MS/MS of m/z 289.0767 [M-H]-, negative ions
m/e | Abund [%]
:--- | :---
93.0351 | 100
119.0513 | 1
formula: C13H14N4O2S
fragments: 93.0351 C6H5O-
groups: urea, benzene ring
name: N-(5-methyl-1,3,4-thiadiazol-2-yl)-3-phenoxyazetidine-1-carboxamide
smiles: Cc1nnc(NC(=O)N2CC(Oc3ccccc3)C2)s1
instrument: Bruker timsTOF Pro 2
collision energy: 60 eV
ccs: 174.7
